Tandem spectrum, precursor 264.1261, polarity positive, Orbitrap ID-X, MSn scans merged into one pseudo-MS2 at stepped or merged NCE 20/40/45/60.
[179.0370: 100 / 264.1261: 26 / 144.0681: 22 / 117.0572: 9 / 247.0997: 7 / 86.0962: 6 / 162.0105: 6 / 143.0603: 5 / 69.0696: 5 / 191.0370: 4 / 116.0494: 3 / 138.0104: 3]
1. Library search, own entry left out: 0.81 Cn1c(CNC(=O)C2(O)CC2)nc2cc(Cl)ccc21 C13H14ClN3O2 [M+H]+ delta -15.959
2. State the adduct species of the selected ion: [M+H]+
3. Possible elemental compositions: C14H18ClN3 (-0.4 ppm), C11H21NO4S (-1.2 ppm), C9H15F2N5O2 (-2.1 ppm), C12H14FN5O (+2.2 ppm), C11H19ClFN3O (-4.7 ppm); 7 CHNOPSFCl formulas within 5 ppm
4. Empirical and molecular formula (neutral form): C14H18ClN3
5. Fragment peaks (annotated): 247.0997 C14H16ClN2+, 179.0370 C9H8ClN2+, 162.0105 C9H5ClN+, 144.0681 C9H8N2+, 86.0962 C5H12N+
6. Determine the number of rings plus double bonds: 7
7. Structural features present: primary amine; benzene ring; pyridine; aryl chloride
8. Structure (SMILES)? CC(CCCN)Nc1ccnc2cc(Cl)ccc12
9. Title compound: Didesethyl Chloroquine
